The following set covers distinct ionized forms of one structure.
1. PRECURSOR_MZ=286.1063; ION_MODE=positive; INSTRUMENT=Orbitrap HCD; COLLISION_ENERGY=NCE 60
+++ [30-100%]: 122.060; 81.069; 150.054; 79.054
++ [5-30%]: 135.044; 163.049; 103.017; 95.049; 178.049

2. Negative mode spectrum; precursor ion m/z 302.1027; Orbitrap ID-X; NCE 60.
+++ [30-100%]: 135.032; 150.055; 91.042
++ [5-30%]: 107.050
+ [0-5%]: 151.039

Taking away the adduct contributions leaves 303.1096 from 286.1063 as [M+H-H2O]+; 303.1100 from 302.1027 as [M-H]-.
- MolecularFormula: C16H17NO5
- Give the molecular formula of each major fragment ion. from the [M+H-H2O]+ precursor, 150.054 C8H8NO2+, 135.044 C8H7O2+, 122.060 C7H8NO+, 81.069 C6H9+, 79.054 C6H7+
- Annotated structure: N(C(=O)C1CC=CCC1C(=O)O)c1ccc(C(=O)OC)cc1
